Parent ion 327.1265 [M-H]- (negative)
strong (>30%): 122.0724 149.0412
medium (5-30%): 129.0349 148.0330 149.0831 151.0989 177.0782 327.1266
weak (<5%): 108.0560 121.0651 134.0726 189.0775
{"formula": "C17H17FN4O2", "fragments": "177.0782 C8H9N4O-, 151.0989 C7H11N4-, 149.0831 C7H9N4-, 149.0412 C9H6FO-, 134.0726 C7H8N3-, 129.0349 C9H5O-, 122.0724 C6H8N3-, 108.0560 C5H6N3-", "smiles": "Cc1nc(C2CCN(C(=O)c3cc4c(C)ccc(F)c4o3)C2)n[nH]1", "instrument": "Bruker timsTOF Pro 2", "collision_energy": "40 eV", "ccs": "180.6"}
